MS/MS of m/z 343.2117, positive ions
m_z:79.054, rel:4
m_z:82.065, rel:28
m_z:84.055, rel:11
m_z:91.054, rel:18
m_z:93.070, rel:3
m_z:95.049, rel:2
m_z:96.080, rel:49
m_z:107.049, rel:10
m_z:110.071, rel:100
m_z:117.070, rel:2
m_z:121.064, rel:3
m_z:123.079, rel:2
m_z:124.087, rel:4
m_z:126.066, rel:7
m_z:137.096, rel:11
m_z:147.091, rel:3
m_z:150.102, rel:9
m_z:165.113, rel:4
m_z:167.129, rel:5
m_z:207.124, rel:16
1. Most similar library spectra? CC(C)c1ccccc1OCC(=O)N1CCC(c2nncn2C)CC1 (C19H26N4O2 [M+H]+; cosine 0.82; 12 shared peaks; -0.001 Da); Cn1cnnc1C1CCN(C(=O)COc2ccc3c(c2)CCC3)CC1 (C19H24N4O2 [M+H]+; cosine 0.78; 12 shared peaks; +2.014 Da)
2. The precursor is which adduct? [M+H]+
3. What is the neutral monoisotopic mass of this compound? 342.2056
4. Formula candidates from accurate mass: C14H27ClN8 (-0.9 ppm), C12H23FN10O (+1.1 ppm), C19H26N4O2 (-3.4 ppm), C10H28FN8O2P (-3.7 ppm), C19H31FO2S (+4.5 ppm); 19 CHNOPSFCl formulas within 5 ppm
5. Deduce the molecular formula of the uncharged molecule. C19H26N4O2
6. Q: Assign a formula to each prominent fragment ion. 207.124 C10H15N4O+, 110.071 C5H8N3+, 96.080 C6H10N+, 91.054 C7H7+, 82.065 C5H8N+
7. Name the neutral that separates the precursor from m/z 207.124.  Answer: C9H12O
8. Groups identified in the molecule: amide; benzene ring; piperidine
9. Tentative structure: c1cc(OCC(=O)N2CCC(c3nncn3C)CC2)cc(C(C)C)c1
10. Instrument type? Orbitrap ID-X
11. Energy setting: 60% (normalized)
